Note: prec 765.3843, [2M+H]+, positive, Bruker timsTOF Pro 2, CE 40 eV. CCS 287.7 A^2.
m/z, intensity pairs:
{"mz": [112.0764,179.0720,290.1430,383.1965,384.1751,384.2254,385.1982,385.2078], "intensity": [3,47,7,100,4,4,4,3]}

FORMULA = C22H26N2O4
NAME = 1-(3,5-dimethoxy-4-methylbenzoyl)-N-phenylpiperidine-4-carboxamide
SMILES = COc1cc(C(=O)N2CCC(C(=O)Nc3ccccc3)CC2)cc(OC)c1C
